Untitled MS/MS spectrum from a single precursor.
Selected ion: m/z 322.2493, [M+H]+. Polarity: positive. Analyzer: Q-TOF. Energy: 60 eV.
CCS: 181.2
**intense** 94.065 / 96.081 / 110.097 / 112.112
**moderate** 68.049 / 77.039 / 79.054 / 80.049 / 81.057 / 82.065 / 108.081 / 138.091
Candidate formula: C18H31N3O2. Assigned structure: CC(C)(C)c1cnc(CN2CCC(CN3CCOCC3)CC2)o1.
